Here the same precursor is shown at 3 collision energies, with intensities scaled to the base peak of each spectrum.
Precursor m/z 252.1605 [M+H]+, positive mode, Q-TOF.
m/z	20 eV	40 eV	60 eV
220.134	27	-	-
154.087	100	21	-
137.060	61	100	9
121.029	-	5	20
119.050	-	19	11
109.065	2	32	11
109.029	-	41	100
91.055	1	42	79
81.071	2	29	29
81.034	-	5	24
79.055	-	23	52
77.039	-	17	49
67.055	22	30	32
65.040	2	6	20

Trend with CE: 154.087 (C8H12NO2+) dominant early, 109.029 (C6H5O2+) dominant late.
Peak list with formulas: 220.134 C13H18NO2+; 154.087 C8H12NO2+; 137.060 C8H9O2+; 121.029 C7H5O2+; 119.050 C8H7O+; 109.065 C7H9O+; 109.029 C6H5O2+; 91.055 C7H7+
Formula: C14H21NO3
SMILES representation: COCC(NC(=O)c1occc1C(C)C)C1CC1
